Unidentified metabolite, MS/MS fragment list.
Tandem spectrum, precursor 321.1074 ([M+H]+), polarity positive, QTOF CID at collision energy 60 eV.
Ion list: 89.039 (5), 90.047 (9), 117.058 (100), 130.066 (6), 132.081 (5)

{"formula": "C16H17FN2O2S", "smiles": "Cc1cc(F)cc(S(=O)(=O)NCC2(c3ccccn3)CC2)c1"}
